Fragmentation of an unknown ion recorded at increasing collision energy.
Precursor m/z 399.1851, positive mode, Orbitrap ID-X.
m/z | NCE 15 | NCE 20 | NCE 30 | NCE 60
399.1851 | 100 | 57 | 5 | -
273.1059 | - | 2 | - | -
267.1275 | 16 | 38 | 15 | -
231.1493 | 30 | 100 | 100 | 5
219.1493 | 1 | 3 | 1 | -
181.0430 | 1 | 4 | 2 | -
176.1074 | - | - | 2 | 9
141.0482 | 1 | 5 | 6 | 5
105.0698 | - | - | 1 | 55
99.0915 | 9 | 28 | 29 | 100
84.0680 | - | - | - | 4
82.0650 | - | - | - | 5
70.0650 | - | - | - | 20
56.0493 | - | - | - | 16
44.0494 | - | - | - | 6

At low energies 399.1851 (C21H27N4O2S+) dominates the spectrum; 99.0915 (C5H11N2+) does so at high energies.
Precursor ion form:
[M+H]+
What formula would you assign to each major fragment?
267.1275 C12H19N4OS+, 231.1493 C14H19N2O+, 105.0698 C8H9+, 99.0915 C5H11N2+, 70.0650 C4H8N+, 56.0493 C3H6N+
Chemical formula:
C21H26N4O2S
Structure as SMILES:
Cc1ccc(CC(=O)N2CCN(CC(=O)Nc3nc4c(s3)CCC4)CC2)cc1
